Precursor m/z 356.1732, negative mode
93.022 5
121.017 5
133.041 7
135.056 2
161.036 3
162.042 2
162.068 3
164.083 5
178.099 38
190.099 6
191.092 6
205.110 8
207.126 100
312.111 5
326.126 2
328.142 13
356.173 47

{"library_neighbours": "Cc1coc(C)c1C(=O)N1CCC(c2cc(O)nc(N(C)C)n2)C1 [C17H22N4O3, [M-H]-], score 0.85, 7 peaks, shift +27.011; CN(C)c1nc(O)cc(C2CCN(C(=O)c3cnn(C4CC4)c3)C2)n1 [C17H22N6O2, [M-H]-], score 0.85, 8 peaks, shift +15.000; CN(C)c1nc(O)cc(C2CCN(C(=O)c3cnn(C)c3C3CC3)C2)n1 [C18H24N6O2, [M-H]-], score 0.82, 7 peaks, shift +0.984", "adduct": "[M-H]-", "formula": "C18H23N5O3", "neutral_losses": "C2H4 (ethylene) to 328.142", "smiles": "C(=O)(c1ccc(OCC)nc1)N1CCC(c2cc(O)nc(N(C)C)n2)C1", "instrument": "Bruker timsTOF Pro 2", "collision_energy": "40 eV", "ccs": "199.1"}
